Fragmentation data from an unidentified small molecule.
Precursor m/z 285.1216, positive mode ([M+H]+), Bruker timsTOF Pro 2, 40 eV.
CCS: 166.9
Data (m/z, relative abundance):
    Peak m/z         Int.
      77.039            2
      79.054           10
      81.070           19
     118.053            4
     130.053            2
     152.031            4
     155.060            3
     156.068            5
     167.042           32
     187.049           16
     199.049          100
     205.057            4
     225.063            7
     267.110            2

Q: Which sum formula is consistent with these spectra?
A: C14H15F3N2O
Q: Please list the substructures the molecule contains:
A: alcohol; aniline nitrogen; nitrile; benzene ring; trifluoromethyl
Q: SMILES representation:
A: N#Cc1ccc(NC2CCCCC2O)cc1C(F)(F)F
